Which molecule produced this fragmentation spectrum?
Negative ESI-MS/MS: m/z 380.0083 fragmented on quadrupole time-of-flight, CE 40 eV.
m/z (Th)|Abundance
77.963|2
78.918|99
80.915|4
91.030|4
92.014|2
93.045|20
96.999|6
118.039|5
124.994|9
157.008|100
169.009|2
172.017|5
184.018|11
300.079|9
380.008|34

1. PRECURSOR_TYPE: [M-H]-
2. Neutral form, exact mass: 381.0147
3. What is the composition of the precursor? C15H15BrN3O2S-
4. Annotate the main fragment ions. 300.079 C15H14N3O2S-, 184.018 C6H6N3O2S-, 172.017 C5H6N3O2S-, 157.008 C5H5N2O2S-, 124.994 C5H3NOS-, 96.999 C4H3NS-, 93.045 C5H5N2-, 78.918 Br-
5. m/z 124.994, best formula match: C5H3NOS-
6. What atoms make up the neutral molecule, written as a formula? C15H16BrN3O2S
7. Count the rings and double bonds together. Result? 9
8. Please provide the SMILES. NS(=O)(=O)c1cccnc1NCC1(c2ccccc2Br)CC1
